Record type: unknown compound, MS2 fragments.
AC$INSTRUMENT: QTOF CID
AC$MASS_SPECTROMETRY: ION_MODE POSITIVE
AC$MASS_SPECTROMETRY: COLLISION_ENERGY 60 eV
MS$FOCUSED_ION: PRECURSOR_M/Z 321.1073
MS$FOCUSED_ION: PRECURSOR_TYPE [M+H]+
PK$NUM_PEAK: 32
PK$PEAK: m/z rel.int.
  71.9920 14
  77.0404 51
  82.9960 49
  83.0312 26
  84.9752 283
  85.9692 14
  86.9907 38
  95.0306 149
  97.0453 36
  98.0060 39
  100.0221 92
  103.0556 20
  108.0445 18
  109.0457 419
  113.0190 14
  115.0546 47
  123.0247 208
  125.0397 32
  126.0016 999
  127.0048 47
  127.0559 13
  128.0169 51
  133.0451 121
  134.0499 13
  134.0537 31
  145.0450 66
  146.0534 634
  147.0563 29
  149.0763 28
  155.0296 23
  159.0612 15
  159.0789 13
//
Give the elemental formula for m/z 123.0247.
C7H4FO+
Fingerprint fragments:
109.0457 = fluorobenzyl
Suggest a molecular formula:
C16H17FN2O2S
Rings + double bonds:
9
Structure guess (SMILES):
Cc1nscc1C(=O)NCC1CCOC1c1ccc(F)cc1
